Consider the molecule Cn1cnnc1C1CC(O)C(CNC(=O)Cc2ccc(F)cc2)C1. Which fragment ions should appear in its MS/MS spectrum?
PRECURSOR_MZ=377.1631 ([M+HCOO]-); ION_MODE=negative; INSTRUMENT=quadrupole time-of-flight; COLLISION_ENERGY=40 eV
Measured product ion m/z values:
95.050:4[C6H7O-] 109.046:100[C7H6F-] 152.051:5[C8H7FNO-] 221.104:18[C10H13N4O2-] 331.159:40[C17H20FN4O2-] 332.158:5
CCS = 184.7
